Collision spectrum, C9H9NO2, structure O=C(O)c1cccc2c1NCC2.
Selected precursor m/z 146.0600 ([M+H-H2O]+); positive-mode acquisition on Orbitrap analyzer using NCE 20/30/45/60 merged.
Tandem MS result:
# mz;I [%]
91.054;100.0
146.060;63.3
118.065;36.2
65.038;31.6
117.057;4.3
116.049;3.9
